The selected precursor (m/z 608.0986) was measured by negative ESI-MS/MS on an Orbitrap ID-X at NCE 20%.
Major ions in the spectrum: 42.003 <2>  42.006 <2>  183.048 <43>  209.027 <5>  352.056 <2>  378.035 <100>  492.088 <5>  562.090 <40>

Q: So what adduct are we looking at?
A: [M+HCOO]-
Q: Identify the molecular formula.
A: C25H20F7NO4S
Q: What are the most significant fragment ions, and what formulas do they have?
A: 562.090 C25H19F7NO4S-, 209.027 C10H9O3S-, 183.048 C9H11O2S-
Q: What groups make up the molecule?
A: amide; sulfone; alcohol; benzene ring; trifluoromethyl; aryl fluoride
Q: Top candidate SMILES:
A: CCS(=O)(=O)c1ccc(CC(=O)Nc2ccc(-c3ccc(C(O)(C(F)(F)F)C(F)(F)F)cc3F)cc2)cc1
